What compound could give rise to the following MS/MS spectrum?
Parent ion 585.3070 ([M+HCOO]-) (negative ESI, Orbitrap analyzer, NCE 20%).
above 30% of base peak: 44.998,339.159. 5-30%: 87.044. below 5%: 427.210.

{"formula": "C32H44O7", "smiles": "CC(C)C(=O)OCC(=O)C12OC(C3CCCCC3)OC1CC1C3CCC4=CC(=O)C=CC4(C)C3C(O)CC12C", "name": "Ciclesonide"}
